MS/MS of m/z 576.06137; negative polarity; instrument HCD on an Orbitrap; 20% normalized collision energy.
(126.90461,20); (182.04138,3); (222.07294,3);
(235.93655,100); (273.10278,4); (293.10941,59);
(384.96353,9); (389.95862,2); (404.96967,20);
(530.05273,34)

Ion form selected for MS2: [M+HCOO]-. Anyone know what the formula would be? C21H21F3IN3O2. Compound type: Benzene and substituted derivatives / Benzoic acids and derivatives. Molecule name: Cobimetinib. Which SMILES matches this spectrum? c1c(I)ccc(Nc2c(C(=O)N3CC(O)(C4CCCCN4)C3)ccc(F)c2F)c1F.
